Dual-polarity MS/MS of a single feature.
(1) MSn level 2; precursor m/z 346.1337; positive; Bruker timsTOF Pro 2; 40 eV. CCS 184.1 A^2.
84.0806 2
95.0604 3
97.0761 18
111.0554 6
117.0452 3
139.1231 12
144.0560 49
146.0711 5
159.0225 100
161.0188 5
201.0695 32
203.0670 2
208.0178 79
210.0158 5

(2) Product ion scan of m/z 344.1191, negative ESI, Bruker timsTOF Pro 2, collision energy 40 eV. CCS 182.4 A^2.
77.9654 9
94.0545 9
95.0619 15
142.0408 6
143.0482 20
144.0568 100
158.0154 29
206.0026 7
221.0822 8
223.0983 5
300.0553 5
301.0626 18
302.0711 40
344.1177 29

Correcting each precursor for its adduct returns 345.1264 from 346.1337 as [M+H]+; 345.1264 from 344.1191 as [M-H]-.
FORMULA: C16H19N5O2S
FRAGMENTS: from the [M+H]+ precursor, 208.0178 C8H6N3O2S+, 201.0695 C8H13N2O2S+, 159.0225 C5H7N2O2S+, 144.0560 C8H6N3+, 97.0761 C5H9N2+
SMILES: N(c1ccnc2cccnc12)S(=O)(=O)c1c(C)nn(C(C)C)c1C
NAME: 3,5-dimethyl-N-(1,5-naphthyridin-4-yl)-1-(propan-2-yl)-1H-pyrazole-4-sulfonamide
